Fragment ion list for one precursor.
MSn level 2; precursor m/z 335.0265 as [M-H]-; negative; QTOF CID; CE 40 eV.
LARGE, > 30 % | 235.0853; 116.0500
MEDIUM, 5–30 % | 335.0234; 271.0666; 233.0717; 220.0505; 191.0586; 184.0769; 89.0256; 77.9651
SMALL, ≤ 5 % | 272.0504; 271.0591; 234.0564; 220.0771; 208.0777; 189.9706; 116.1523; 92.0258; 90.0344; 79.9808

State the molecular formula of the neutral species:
C15H13ClN2O3S
Can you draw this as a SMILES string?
NS(=O)(=O)c1ccc(C(=O)N2Cc3ccccc3C2)c(Cl)c1
